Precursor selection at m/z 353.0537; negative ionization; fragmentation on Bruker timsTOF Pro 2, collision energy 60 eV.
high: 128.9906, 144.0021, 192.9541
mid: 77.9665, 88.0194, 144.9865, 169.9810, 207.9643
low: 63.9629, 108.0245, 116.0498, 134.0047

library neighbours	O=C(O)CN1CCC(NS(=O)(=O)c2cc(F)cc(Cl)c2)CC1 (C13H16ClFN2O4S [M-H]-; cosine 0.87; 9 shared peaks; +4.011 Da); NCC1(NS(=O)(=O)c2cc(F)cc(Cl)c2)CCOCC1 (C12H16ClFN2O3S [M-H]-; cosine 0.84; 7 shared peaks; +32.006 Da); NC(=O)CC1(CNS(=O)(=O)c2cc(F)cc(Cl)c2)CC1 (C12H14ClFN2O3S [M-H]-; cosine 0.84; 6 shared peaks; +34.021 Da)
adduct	[M-H]-
neutral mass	354.0605
formula	C16H16ClFN2O2S
groups	secondary amine; sulfonamide; benzene ring; pyrrolidine; aryl fluoride; aryl chloride
name	rac-3-chloro-5-fluoro-N-[(3R,4S)-4-phenylpyrrolidin-3-yl]benzene-1-sulfonamide
smiles	O=S(=O)(NC1CNCC1c1ccccc1)c1cc(F)cc(Cl)c1
